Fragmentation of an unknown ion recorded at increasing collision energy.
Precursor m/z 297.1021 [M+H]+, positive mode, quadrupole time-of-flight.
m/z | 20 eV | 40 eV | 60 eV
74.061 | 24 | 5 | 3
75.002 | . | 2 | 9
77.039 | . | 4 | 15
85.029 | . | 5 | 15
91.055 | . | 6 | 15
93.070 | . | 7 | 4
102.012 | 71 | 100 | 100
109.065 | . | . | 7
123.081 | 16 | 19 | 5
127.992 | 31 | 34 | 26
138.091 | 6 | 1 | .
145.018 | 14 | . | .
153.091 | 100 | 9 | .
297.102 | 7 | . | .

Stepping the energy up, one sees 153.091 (C9H13O2+) lose its lead to 102.012 (C2H4N3S+).
Composition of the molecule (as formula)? C12H16N4O3S
Write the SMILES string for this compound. CCc1ccc(C(COC)NC(=O)Nc2nncs2)o1
